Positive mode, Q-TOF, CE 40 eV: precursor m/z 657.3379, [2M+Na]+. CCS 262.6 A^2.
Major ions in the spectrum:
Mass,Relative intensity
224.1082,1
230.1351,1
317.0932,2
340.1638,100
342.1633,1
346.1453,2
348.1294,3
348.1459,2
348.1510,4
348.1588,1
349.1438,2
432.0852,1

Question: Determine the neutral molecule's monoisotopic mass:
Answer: 317.1739
Question: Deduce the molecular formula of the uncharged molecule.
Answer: C17H23N3O3
Question: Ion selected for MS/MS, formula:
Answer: C34H46N6NaO6+
Question: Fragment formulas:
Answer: 340.1638 C17H23N3NaO3+
Question: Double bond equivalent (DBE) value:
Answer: 8
Question: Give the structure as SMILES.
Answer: CCc1oc(C(=O)NC2CCOC2c2cnn(CC)c2)cc1C
